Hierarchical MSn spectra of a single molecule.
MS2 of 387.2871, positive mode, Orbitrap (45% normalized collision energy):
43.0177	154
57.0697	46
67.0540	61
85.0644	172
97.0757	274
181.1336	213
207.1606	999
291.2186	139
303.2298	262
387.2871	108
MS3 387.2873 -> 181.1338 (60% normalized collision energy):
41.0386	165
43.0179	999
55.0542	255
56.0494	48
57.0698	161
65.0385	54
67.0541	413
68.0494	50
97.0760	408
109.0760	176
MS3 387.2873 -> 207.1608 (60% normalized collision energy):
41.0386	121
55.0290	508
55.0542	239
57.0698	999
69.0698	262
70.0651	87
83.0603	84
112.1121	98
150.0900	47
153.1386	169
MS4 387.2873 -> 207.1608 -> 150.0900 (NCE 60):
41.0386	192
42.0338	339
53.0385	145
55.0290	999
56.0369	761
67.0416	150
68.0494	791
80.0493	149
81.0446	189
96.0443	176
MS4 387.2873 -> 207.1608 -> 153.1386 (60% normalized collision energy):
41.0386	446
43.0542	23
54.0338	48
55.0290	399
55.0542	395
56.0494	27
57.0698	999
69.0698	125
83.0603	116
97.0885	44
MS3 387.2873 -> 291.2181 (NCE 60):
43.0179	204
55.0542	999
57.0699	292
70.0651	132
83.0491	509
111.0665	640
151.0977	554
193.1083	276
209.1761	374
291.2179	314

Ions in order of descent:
C21H35N6O+ -(C10H16N2O)-> C11H19N4+ -(C4H9)-> C7H10N4+
C21H35N6O+ -(C10H16N2O)-> C11H19N4+ -(C2H2N2)-> C9H17N2+
C21H35N6O+ -(C5H8N2)-> C16H27N4O+
ADDUCT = [M+H]+
FORMULA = C21H34N6O
SMILES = n1(Cc2nnc(N3CCC(C(C)(C)C)C3)n2CC2CCCO2)nc(C)cc1C
